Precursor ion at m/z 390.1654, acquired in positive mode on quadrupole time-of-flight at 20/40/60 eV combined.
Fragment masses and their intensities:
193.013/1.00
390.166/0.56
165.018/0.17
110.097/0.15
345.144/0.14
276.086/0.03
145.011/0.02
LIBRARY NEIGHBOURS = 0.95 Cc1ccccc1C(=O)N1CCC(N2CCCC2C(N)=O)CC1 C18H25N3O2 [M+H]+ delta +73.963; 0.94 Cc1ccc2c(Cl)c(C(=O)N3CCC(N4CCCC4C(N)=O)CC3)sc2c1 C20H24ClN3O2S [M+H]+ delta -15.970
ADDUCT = [M+H]+
CANDIDATE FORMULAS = C22H28ClNOS (+0.3 ppm), C14H23F4N3O5 (+1.9 ppm), C20H24FN3O2S (+2.0 ppm), C14H25Cl2N9 (-7.4 ppm), C15H22ClF2N7O (+10.0 ppm); 104 CHNOPSFCl formulas within 10 ppm
FORMULA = C20H24FN3O2S
PRECURSOR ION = C20H25FN3O2S+
FRAGMENTS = 193.013 C10H6FOS+, 165.018 C9H6FS+, 110.097 C7H12N+
SMILES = Cc1c(C(=O)N2CCC(N3CCCC3C(N)=O)CC2)sc2cccc(F)c12
NAME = 1-[1-(4-fluoro-3-methyl-1-benzothiophene-2-carbonyl)piperidin-4-yl]pyrrolidine-2-carboxamide
